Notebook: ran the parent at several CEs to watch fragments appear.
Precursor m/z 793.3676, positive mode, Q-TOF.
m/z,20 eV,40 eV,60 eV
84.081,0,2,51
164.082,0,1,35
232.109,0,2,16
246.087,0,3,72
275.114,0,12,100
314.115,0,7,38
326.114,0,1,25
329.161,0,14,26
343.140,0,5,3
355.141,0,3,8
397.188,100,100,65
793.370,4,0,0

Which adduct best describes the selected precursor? [2M+H]+. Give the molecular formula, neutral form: C21H24N4O4. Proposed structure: C1C(C(=O)Nc2ccc(OCc3noc(C4CC4)n3)cc2)CC(=O)N1CC1CC1. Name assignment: N-{4-[(5-cyclopropyl-1,2,4-oxadiazol-3-yl)methoxy]phenyl}-1-(cyclopropylmethyl)-5-oxopyrrolidine-3-carboxamide.
